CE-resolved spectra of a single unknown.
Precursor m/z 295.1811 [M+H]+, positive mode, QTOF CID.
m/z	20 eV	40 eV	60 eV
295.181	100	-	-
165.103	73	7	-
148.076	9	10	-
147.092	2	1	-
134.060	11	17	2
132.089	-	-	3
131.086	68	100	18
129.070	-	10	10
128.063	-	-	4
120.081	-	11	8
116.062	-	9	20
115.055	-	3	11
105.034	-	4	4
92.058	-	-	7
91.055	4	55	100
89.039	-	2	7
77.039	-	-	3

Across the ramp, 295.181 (C19H23N2O+) is the base peak at the low end and 91.055 (C7H7+) at the high end.
{"formula": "C19H22N2O", "smiles": "C(=O)(c1ccc(CN)cc1)N(C)C1CCc2ccccc2C1"}
